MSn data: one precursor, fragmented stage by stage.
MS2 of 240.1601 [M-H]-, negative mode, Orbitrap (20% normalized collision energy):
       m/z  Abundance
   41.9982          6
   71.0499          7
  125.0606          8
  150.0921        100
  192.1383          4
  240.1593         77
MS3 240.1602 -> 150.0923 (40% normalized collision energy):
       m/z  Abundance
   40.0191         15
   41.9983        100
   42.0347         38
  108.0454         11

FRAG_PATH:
C13H22NO3- -(C4H10O2)-> C9H12NO-
Assigned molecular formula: C13H23NO3. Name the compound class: Fatty Acyls / Fatty amides. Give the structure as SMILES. CC=CC=C(C)C(=O)NC(CO)C(C)(O)CC.
